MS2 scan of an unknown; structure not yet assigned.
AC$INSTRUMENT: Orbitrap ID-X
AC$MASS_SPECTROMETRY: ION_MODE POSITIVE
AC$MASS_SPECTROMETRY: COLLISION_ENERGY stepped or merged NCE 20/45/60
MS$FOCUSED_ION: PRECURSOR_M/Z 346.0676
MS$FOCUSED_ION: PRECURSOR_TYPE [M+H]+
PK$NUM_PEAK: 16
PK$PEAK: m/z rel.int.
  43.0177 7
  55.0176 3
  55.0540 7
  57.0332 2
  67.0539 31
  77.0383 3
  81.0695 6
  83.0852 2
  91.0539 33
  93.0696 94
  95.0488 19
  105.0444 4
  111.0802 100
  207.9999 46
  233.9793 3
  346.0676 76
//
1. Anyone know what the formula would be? C16H15N3O2S2
2. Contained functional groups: amide, benzene ring, thiazole
3. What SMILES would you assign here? O=C(Nc1nc2ccc3scnc3c2s1)C1OCC2CCCC21
